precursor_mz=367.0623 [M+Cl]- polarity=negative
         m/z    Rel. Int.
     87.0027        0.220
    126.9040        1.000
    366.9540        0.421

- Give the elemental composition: C17H17ClN2O3
- Instrument: Orbitrap ID-X
- Which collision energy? stepped or merged NCE 15/20/60
